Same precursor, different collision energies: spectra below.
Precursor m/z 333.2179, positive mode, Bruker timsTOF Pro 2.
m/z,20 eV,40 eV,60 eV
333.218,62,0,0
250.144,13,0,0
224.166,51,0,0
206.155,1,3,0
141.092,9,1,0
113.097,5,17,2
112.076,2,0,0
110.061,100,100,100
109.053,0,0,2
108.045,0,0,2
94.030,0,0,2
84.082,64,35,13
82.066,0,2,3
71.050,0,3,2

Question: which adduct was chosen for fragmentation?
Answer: [M+H]+
Question: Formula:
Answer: C19H28N2O3
Question: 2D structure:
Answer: CCC1OCCCC1C(=O)N1CCC(Oc2ccncc2C)CC1
